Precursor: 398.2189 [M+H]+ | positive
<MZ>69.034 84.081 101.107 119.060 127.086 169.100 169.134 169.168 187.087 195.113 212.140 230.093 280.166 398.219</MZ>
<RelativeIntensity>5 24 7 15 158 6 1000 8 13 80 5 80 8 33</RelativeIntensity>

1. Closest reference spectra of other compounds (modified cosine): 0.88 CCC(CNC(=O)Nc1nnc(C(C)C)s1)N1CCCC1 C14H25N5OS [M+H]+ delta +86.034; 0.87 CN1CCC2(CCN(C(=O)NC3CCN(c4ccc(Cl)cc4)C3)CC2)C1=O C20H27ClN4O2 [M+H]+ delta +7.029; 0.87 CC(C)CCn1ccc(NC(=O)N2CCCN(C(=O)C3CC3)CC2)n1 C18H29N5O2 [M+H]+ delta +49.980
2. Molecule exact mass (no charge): 397.2114
3. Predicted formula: C21H27N5O3
4. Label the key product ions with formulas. 195.113 C10H15N2O2+; 169.134 C9H17N2O+; 127.086 C6H11N2O+
5. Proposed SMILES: CC(CNC(=O)N1CCC(NC(=O)C2CC2)CC1)c1nc(-c2ccccc2)no1
6. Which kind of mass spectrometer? Orbitrap ID-X
7. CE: NCE 20%
